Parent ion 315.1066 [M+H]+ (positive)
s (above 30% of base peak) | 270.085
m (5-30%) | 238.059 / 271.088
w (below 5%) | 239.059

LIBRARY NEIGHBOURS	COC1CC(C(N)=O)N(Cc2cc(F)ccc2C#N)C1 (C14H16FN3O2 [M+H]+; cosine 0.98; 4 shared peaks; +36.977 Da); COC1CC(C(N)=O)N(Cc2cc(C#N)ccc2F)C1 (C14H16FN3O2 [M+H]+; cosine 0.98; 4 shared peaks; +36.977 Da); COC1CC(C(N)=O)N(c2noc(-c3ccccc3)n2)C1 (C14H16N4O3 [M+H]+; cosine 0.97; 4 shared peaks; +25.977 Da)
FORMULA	C13H13F3N4O2
SMILES	NC(=O)C1CC(OC)CN1c1nc(C(F)(F)F)ccc1C#N
INSTRUMENT	Bruker timsTOF Pro 2
COLLISION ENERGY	20 eV
CCS	242.4
